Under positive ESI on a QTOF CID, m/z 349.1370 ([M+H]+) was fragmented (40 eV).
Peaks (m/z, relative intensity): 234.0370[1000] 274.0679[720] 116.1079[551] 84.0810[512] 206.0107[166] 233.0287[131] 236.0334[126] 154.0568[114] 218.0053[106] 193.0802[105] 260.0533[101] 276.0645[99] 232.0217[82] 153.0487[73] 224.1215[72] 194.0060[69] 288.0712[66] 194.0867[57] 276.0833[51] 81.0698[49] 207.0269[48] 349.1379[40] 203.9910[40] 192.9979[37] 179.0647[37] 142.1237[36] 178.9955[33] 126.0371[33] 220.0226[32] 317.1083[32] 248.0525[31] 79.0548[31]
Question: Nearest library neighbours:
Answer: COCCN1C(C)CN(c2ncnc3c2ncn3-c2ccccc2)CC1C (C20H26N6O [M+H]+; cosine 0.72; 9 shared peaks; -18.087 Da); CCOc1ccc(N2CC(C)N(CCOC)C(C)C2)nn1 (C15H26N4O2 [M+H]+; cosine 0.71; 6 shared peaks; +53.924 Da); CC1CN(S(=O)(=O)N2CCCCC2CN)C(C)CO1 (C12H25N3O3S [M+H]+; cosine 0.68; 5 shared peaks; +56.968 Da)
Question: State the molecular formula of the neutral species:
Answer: C13H24N4O3S2
Question: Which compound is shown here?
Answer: 2-[4-(2-methoxyethyl)-3,5-dimethylpiperazin-1-yl]-4-methyl-1,3-thiazole-5-sulfonamide
Question: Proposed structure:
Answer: COCCN1C(C)CN(c2nc(C)c(S(N)(=O)=O)s2)CC1C
